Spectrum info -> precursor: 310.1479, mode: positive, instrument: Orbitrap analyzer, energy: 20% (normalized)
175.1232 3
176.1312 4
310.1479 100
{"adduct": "[M+H]+", "formula": "C14H17F2N5O", "precursor_ion": "C14H18F2N5O+", "smiles": "Cc1cc(CNc2nnc(C(F)F)o2)cc(N2CCCC2)n1"}
